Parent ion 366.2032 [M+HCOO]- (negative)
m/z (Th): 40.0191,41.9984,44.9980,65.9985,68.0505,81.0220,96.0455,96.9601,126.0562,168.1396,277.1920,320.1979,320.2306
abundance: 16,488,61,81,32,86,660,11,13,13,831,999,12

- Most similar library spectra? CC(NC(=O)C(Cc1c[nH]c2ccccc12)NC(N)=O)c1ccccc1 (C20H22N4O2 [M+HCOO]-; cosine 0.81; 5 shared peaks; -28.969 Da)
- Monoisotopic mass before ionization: 321.2052
- Formula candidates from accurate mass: C15H29F2N3S (-0.1 ppm), C17H27N3O3 (-0.8 ppm), C11H28N7O2P (+2.5 ppm), C10H24FN9O2 (+4.0 ppm), C14H28FN3O4 (-4.3 ppm); 8 CHNOPSFCl formulas within 5 ppm
- Molecular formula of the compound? C17H27N3O3
- Identify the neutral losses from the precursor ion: CH2O2 (formic acid from the adduct) to 320.1979
- Any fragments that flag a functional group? 41.9984 = cyanate
- Structural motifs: amide; pyrimidine
- Proposed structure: CCn1cc(CNC(=O)CCCC2CCCCC2)c(=O)[nH]c1=O
- Which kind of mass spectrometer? Orbitrap ID-X, MSn scans merged into one pseudo-MS2
- Which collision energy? merged NCE 15/20/40/60
